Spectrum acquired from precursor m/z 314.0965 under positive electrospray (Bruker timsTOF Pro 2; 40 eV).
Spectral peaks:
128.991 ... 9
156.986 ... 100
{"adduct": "[M+H]+", "neutral_mass": "313.0881", "candidate_formulas": "C10H21Cl2N5S (-0.8 ppm), C15H17ClFNO3 (+3.6 ppm), C13H14ClF2N5 (-4.3 ppm); 52 CHNOPSFCl formulas within 10 ppm", "formula": "C15H17ClFNO3", "name": "3-[1-(5-chloro-2-fluorobenzoyl)piperidin-3-yl]propanoic acid", "smiles": "O=C(O)CCC1CCCN(C(=O)c2cc(Cl)ccc2F)C1"}
